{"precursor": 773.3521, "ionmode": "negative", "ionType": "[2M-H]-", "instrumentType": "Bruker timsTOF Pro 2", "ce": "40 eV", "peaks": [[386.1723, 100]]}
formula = C20H25N3O5
fragments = 386.1723 C20H24N3O5-
groups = carboxylic acid; amide; benzene ring; indole
smiles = C1CC(CNC(=O)C(Cc2c[nH]c3ccccc23)NC(C)=O)(C(=O)O)CCO1
